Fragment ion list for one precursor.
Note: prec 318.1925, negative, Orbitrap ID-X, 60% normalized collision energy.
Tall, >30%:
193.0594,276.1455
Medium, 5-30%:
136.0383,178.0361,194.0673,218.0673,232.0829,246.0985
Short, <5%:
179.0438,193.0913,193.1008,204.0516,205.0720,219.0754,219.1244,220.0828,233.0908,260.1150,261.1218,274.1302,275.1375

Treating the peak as [M-H]- leaves a neutral of 318.1925 + 1.0073 = 319.1998 Da.
Neutral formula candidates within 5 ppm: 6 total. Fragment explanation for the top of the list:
C11H26ClN9 -0.6 ppm, 0%
C16H33NOS2 -1.8 ppm, 74%
C16H25N5O2 -3.3 ppm, 98%
Of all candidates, C16H25N5O2 explains the product ions best (-3.3 ppm, RDBE 7).
Peak-by-peak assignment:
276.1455 C13H18N5O2-, loss of propene (C3H6)
246.0985 C11H12N5O2-, loss of C5H12
232.0829 C10H10N5O2-, loss of C6H14
218.0673 C9H8N5O2-, loss of C7H16
204.0516 C8H6N5O2-, loss of C8H18
194.0673 C7H8N5O2-, loss of C9H16
193.0594 C7H7N5O2-, loss of C9H17
Structural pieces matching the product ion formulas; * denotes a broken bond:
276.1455 *n1c(NC2CCCCC2)nc2c1c(=O)n(C)c(=O)n2C
246.0985 *C(*)Nc1nc2c(c(=O)n(C)c(=O)n2C)n1C(C)C
194.0673 *Nc1nc2c(c(=O)n(C)c(=O)n2C)n1*
193.0594 *Nc1nc2c(c(=O)n(C)c(=O)n2C)n1*
Our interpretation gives 8-(cyclohexylamino)-7-isopropyl-1,3-dimethyl-3,7-dihydro-1H-purine-2,6-dione (C16H25N5O2): CC(C)n1c(NC2CCCCC2)nc2c1c(=O)n(C)c(=O)n2C
